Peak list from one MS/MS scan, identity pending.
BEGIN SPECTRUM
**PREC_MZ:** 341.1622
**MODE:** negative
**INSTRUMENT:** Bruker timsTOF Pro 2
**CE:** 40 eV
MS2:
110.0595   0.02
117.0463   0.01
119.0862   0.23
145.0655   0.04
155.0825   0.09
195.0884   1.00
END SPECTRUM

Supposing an [M-H]- ion, M works out to 341.1622 + 1.0073 = 342.1695 Da.
Candidate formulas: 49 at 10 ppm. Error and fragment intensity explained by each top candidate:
C18H22N4O3 +0.8 ppm, 100%
C11H22N10OS -1.2 ppm, 100%
C15H23FN4O4 -2.5 ppm, 100%
C13H23ClN8O +3.3 ppm, 100%
Parsimony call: C18H22N4O3 (+0.8 ppm, RDBE 10) beats C11H22N10OS, which covers the fragments equally but needs more heteroatom kinds.
Assign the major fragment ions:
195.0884 C8H11N4O2-, loss of C10H10O
145.0655 C10H9O-, loss of C8H12N4O2
119.0862 C9H11-, loss of C9H10N4O3
For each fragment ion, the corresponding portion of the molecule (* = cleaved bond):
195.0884 *N1CC2COCC2(c2nnc(N)o2)C1
145.0655 *C(=O)Cc1cc(C)ccc1C
119.0862 *Cc1cc(C)ccc1C
These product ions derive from Cc1ccc(C)c(CC(=O)N2CC3COCC3(c3nnc(N)o3)C2)c1, molecular formula C18H22N4O3.
